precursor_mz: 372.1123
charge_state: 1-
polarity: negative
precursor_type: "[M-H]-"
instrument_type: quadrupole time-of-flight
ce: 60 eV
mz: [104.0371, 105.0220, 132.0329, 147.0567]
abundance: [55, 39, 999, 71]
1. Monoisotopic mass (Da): 373.1193
2. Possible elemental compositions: C19H20ClN3O3 (+0.7 ppm), C16H21ClFN3O4 (-2.4 ppm), C15H13F2N9O (-4.1 ppm); 100 CHNOPSFCl formulas within 10 ppm
3. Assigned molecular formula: C19H20ClN3O3
4. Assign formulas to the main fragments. 147.0567 C8H7N2O-
5. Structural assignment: c1cc(Cl)ccc1CC(C)(CO)NC(=O)c1cnn2c(OC)cccc12
6. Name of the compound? N-{2-[(4-chlorophenyl)methyl]-1-hydroxypropan-2-yl}-7-methoxypyrazolo[1,5-a]pyridine-3-carboxamide
